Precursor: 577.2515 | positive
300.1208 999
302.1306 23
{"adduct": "[2M+Na]+", "formula": "C15H19NO4", "fragments": "300.1208 C15H19NNaO4+", "instrument": "Bruker timsTOF Pro 2", "collision_energy": "40 eV", "ccs": "240.6"}
